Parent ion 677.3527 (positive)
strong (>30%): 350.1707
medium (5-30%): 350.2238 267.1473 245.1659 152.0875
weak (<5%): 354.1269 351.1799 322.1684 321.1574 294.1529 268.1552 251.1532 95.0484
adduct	[2M+Na]+
formula	C16H21N7O
rdbe	10
groups	amide, pyrrolidine
smiles	CC1(CNC(=O)C2=CCCC2)CCN(c2ccc3nnnn3n2)C1
instrument	Bruker timsTOF Pro 2
collision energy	stepped 20/40/60 eV
ccs	245.9
